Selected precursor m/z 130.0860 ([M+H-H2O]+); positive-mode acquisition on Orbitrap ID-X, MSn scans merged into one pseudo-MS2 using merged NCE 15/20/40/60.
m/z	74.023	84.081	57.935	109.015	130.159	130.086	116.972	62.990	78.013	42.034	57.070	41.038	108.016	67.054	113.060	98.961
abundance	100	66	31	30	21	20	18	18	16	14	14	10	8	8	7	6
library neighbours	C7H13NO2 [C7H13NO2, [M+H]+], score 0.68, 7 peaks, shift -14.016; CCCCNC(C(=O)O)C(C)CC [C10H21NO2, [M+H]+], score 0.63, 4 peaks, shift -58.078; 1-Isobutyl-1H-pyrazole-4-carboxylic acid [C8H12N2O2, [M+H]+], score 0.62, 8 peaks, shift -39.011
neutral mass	147.0895
candidate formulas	C6H13NO3 (-1.7 ppm)
formula	C6H13NO3
fragments	84.081 C5H10N+, 74.023 C2H4NO2+, 42.034 C2H4N+
diagnostic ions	57.070 = butyl cation
smiles	CC(O)C(C)C(N)C(=O)O
name	Hydroxyisoleucine
